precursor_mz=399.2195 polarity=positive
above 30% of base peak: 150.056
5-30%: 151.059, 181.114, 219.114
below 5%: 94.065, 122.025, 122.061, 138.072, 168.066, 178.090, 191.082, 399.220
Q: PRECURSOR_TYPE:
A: [M+H]+
Q: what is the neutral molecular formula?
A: C22H27FN4O2
Q: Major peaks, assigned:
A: 219.114 C12H15N2O2+; 181.114 C10H14FN2+; 150.056 C8H8NO2+
Q: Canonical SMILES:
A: O=C(NC1(CN2CCN(c3ccc(F)cc3)CC2)CC1)c1coc(C2CCC2)n1
Q: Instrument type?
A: Bruker timsTOF Pro 2
Q: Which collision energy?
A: 40 eV
Q: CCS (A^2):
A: 206.7
